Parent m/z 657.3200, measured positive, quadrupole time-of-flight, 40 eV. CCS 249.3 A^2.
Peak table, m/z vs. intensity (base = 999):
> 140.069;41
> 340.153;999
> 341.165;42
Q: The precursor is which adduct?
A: [2M+Na]+
Q: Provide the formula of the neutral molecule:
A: C16H20FN5O
